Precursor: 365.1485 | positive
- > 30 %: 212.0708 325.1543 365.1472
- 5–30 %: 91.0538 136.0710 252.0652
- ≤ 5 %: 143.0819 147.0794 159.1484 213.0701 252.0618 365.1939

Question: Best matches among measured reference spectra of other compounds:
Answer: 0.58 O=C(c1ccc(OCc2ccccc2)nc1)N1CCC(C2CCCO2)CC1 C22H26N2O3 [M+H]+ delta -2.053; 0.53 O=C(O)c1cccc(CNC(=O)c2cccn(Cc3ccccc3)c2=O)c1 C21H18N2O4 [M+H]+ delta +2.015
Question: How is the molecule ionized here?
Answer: [M+Na]+
Question: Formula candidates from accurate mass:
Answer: C9H23FN8O3S (-1.5 ppm), C19H22N2O4 (+3.9 ppm), C15H28ClFO5 (-4.8 ppm), C24H22O2 (-7.9 ppm), C15H24FN4O2P (-8.2 ppm); 56 CHNOPSFCl formulas within 10 ppm
Question: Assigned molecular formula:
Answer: C19H22N2O4
Question: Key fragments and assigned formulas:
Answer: 325.1543 C19H21N2O3+, 212.0708 C13H10NO2+, 91.0538 C7H7+
Question: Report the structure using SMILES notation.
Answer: CC(C)N(CCC(=O)O)C(=O)c1ccc(OCc2ccccc2)nc1
Question: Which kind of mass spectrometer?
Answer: Bruker timsTOF Pro 2
Question: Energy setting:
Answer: 20 eV
Question: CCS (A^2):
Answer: 201.4
